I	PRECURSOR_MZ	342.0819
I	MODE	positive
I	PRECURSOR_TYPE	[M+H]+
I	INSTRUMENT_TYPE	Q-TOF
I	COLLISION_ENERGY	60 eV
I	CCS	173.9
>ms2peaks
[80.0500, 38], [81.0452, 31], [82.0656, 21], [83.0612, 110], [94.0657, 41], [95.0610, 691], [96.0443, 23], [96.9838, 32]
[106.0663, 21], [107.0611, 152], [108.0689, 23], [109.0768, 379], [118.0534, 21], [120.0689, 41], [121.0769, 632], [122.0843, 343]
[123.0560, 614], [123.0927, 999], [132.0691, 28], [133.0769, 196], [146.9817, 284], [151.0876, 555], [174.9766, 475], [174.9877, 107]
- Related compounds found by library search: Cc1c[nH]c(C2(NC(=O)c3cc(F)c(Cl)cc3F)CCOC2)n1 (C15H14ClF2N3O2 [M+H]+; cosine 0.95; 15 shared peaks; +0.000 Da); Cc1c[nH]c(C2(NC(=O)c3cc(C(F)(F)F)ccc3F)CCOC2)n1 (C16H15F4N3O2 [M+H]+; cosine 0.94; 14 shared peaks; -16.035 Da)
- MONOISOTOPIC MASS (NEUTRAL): 341.0743
- Formula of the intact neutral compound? C15H14ClF2N3O2
- Fragmentation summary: 174.9766 C7H2ClF2O+; 146.9817 C6H2ClF2+; 122.0843 C7H10N2+; 83.0612 C4H7N2+; 81.0452 C4H5N2+
- Neutral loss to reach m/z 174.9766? C8H13N3O
- Proposed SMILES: c1c(F)c(F)cc(C(=O)NC2(c3nc(C)c[nH]3)CCOC2)c1Cl
